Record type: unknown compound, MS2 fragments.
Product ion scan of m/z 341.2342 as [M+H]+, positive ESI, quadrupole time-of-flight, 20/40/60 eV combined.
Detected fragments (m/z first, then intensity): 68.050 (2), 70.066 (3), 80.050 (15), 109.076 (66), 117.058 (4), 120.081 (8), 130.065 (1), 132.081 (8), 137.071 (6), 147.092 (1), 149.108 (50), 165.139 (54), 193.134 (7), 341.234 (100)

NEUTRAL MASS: 340.2263
PRECURSOR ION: C20H29N4O+
FRAGMENTS: 165.139 C10H17N2+; 149.108 C9H13N2+; 132.081 C9H10N+; 109.076 C6H9N2+; 80.050 C5H6N+
DIAGNOSTIC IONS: 70.066 = pyrrolinium (proline/pyrrolidine immonium)
FORMULA: C20H28N4O
RDBE: 9
GROUPS: amide; pyridine; pyrrolidine; pyrazole
SMILES: C(C)(C)Cn1nc(C)c(CC(=O)N2CCCC2c2ccccn2)c1C
